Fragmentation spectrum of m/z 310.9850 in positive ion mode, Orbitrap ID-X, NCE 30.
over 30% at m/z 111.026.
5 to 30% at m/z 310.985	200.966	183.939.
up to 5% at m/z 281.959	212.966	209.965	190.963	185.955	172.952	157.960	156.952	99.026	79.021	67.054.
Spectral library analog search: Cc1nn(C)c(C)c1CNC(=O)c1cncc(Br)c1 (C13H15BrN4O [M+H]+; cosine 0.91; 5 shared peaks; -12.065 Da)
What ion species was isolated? [M+H]+
What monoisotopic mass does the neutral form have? 309.9775
Deduce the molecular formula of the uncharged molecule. C12H11BrN2OS
Determine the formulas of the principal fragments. 212.966 C7H6BrN2O+; 200.966 C6H6BrN2O+; 183.939 C6H3BrNO+; 111.026 C6H7S+
Key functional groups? amide, pyridine, thiophene, aryl bromide
Annotation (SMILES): O=C(NCCc1cccs1)c1cncc(Br)c1
